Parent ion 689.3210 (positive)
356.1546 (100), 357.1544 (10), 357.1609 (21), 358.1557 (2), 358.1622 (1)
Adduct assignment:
[2M+Na]+
Neutral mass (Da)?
333.1653
What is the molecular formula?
C18H21F2N3O
Product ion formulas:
356.1546 C18H21F2N3NaO+
Instrument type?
Bruker timsTOF Pro 2
Collision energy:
20/40/60 eV combined
Collision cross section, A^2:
251.1
